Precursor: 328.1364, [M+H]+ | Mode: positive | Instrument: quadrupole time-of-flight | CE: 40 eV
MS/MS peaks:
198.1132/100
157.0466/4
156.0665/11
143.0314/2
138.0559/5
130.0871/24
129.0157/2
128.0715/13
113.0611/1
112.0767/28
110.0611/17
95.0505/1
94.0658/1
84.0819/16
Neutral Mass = 327.1282
Precursor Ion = C16H20F2NO4+
Fragments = 157.0466 C8H7F2O+; 130.0871 C6H12NO2+; 128.0715 C6H10NO2+; 112.0767 C6H10NO+; 84.0819 C5H10N+
Diagnostic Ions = 84.0819 = tetrahydropyridinium (piperidine type)
Formula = C16H19F2NO4
Rdbe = 7
Groups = carboxylic acid, amide, benzene ring, piperidine, aryl fluoride
Smiles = Fc1cc(F)ccc1OCCCC(=O)N1CCC(C(=O)O)CC1
